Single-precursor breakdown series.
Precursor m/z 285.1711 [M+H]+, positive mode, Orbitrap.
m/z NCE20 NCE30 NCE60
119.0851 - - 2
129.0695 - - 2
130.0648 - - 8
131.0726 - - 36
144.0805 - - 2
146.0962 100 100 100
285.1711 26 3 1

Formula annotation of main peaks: 146.0962 C10H12N+, 131.0726 C9H9N+
Q: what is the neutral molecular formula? C16H20N4O
Identify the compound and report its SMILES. Cc1ccc2c(c1)N(Cc1nnc3n1CCOCC3)CC2
